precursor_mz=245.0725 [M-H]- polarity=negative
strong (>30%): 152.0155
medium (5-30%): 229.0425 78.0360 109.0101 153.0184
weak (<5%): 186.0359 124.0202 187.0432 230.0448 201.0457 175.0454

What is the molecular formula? C13H11FN2O2. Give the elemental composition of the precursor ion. C13H10FN2O2-. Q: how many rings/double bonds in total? 9. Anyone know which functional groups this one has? amide; methoxy; benzene ring; pyridine; aryl fluoride. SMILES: C(=O)(Nc1ccc(F)c(OC)c1)c1ccncc1. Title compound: N-(4-fluoro-3-methoxyphenyl)pyridine-4-carboxamide. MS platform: Bruker timsTOF Pro 2. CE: 40 eV. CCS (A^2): 154.2.
